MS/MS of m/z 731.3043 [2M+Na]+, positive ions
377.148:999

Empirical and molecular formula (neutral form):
C20H22N2O4
Peak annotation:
377.148 C20H22N2NaO4+
What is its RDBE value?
11
Which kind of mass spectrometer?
Bruker timsTOF Pro 2
Energy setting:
40 eV
Collision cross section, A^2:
266.6
